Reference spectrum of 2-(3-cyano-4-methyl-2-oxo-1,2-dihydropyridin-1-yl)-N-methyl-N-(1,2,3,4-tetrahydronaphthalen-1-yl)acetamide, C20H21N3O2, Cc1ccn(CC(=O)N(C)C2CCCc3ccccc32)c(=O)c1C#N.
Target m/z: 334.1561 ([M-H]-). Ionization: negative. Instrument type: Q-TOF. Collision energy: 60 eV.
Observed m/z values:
<peaks>
118.0290 (100) "C7H4NO-"
132.0323 (97) "C7H4N2O-"
145.0389 (25) "C8H5N2O-"
104.0387 (12) "C6H4N2-"
65.9987 (9)
133.0400 (8) "C7H5N2O-"
105.0207 (7) "C6H3NO-"
</peaks>
Collision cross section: 179.5
